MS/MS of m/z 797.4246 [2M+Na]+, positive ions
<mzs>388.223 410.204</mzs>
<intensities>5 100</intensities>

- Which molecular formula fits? C21H29N3O4
- Formula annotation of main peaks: 410.204 C21H29N3NaO4+
- Which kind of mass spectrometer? Bruker timsTOF Pro 2
- CE: 40 eV
- Collision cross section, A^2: 275.9
